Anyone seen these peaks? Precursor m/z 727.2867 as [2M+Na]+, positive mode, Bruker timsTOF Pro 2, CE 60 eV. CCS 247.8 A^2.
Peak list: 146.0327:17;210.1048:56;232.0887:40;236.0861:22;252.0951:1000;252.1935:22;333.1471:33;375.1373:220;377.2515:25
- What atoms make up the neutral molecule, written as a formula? C15H21FN6OS
- Annotated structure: C(c1csc(C)n1)N1CC(F)CC1CNC(=O)Nc1ccn(C)n1
